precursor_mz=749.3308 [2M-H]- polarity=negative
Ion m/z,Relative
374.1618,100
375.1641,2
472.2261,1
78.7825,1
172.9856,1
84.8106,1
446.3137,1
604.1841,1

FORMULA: C21H21N5O2
FRAGMENTS: 374.1618 C21H20N5O2-
INSTRUMENT: Bruker timsTOF Pro 2
COLLISION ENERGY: 40 eV
CCS: 276.9
